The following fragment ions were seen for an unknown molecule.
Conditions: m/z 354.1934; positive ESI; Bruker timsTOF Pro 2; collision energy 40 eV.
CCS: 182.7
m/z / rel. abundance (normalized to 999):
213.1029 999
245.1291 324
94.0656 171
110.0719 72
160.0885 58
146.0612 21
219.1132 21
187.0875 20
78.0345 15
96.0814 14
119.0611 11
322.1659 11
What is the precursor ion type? [M+H]+
Composition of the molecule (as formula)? C19H23N5O2
Propose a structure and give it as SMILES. n1[nH]c(C2CC(OC)CN2CCOc2ccccc2C#N)nc1C1CC1
